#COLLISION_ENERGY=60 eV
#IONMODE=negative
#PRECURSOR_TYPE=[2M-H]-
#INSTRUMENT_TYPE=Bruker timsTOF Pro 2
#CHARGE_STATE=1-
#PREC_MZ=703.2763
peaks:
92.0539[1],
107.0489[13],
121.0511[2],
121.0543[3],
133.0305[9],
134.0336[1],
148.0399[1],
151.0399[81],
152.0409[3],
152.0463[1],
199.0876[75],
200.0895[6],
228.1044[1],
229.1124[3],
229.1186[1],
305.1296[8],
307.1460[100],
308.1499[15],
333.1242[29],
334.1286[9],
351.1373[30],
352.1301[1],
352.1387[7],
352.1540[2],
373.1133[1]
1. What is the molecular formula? C20H20N2O4
2. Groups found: carboxylic acid; amide; benzene ring; pyridine
3. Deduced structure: Cc1cc(NC(=O)C2CC=CCC2C(=O)O)ccc1Oc1cccnc1
